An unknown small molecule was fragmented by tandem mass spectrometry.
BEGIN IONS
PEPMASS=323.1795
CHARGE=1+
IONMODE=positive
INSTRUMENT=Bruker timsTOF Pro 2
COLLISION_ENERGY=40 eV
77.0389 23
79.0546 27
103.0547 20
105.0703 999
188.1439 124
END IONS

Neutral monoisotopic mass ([M+H]+): 323.1795 - 1.0073 = 322.1722 Da
10 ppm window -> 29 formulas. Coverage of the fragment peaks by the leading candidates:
C15H20F2N6 +1.5 ppm, 100%
C17H26N2O2S +2.2 ppm, 100%
C14H22N6O3 -9.7 ppm, 100%
Fragment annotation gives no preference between C17H26N2O2S and C15H20F2N6; C17H26N2O2S is the formula (+2.2 ppm, RDBE 6).
Fragment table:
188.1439 C13H18N+, loss of C4H9NO2S
105.0703 C8H9+, loss of C9H18N2O2S
Rough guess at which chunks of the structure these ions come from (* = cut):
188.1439 *C1CCN(Cc2cccc(C)c2)CC1
105.0703 *Cc1cccc(C)c1
Answer: C17H26N2O2S, Cc1cccc(CN2CCC(N3CCS(=O)(=O)CC3)CC2)c1
